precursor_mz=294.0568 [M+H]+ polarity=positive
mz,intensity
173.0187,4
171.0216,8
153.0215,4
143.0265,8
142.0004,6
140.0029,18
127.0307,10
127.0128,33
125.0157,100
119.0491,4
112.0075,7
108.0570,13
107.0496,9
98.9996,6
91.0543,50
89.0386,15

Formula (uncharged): C11H16ClNO4S
Key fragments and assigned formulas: 125.0157 C7H6Cl+, 91.0543 C7H7+, 89.0386 C7H5+
What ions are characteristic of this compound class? 125.0157 = chlorobenzyl
IHD? 4
Putative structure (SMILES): COc1cc(C)c(Cl)cc1S(=O)(=O)NCCCO
Instrument: Bruker timsTOF Pro 2
CE: 40 eV
Collision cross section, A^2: 161.9
